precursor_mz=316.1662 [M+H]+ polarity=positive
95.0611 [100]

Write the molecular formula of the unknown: C17H21N3O3
What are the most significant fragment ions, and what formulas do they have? 95.0611 C5H7N2+
Output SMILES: CC1CCN(C(=O)COCc2ccnn2C)c2c(O)cccc21
MS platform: Bruker timsTOF Pro 2
CE: 40 eV
CCS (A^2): 177.3
